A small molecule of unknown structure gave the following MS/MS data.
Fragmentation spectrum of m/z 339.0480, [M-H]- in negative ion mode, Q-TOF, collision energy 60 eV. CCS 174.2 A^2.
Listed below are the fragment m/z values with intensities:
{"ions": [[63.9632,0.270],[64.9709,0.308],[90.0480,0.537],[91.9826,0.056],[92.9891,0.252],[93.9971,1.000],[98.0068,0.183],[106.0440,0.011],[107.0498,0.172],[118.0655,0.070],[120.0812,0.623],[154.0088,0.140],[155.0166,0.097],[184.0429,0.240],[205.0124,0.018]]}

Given [M-H]-, one obtains M = 339.0480 + 1.0073 = 340.0553 Da.
Candidate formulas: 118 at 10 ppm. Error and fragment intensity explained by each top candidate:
C12H10F2N6O2S -0.4 ppm, 100%
C14H16N2O4S2 +0.4 ppm, 100%
C13H14FN4O2PS -1.9 ppm, 100%
C9H17ClN6O2S2 +2.9 ppm, 100%
C11H17FN2O5S2 -3.0 ppm, 96%
Fragment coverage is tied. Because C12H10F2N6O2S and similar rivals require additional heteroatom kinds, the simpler C14H16N2O4S2 is chosen (+0.4 ppm; RDBE 8).
Product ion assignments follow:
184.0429 C8H10NO2S-, loss of C6H5NO2S
154.0088 C7H6O2S-, loss of C7H9N2O2S
107.0498 C7H7O-, loss of C7H8N2O3S2
98.0068 C4H4NS-, loss of C10H11NO4S
93.9971 CH4NO2S-, loss of C13H11NO2S
92.9891 CH3NO2S-, loss of C13H12NO2S
90.0480 C7H6-, loss of C7H9N2O4S2
64.9709 HO2S-, loss of C14H14N2O2S
63.9632 O2S-, loss of C14H15N2O2S
Fragment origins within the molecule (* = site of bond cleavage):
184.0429 *c1ccc(S(=O)(=O)N(*)C)cc1C
154.0088 *c1ccc(S(*)(=O)=O)cc1C
98.0068 *c1cnc(C)s1
93.9971 *N(C)S(*)(=O)=O
Record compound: 2-methyl-4-{methyl[(2-methyl-1,3-thiazol-5-yl)methyl]sulfamoyl}benzoic acid [C14H16N2O4S2] Cc1ncc(CN(C)S(=O)(=O)c2ccc(C(=O)O)c(C)c2)s1
